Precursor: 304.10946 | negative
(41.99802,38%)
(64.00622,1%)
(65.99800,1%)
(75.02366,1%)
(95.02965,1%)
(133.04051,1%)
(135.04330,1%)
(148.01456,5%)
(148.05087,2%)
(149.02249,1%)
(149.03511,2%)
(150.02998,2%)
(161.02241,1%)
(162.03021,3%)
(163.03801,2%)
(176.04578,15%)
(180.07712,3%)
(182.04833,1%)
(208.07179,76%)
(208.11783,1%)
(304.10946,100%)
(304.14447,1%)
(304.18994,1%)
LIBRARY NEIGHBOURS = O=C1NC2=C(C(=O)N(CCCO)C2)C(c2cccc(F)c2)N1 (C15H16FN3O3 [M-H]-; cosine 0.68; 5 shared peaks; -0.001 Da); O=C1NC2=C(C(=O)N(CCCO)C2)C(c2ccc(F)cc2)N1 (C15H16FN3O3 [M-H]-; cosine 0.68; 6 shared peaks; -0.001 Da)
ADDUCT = [M-H]-
NEUTRAL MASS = 305.1176
FORMULA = C15H16FN3O3
PRECURSOR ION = C15H15FN3O3-
DIAGNOSTIC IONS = 41.99802 = cyanate
GROUPS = lactam; methoxy; urea; benzene ring; aryl fluoride
SMILES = COCCN1CC2=C(C1=O)C(c1ccccc1F)NC(=O)N2
INSTRUMENT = Orbitrap ID-X
COLLISION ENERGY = stepped or merged NCE 20/30/60
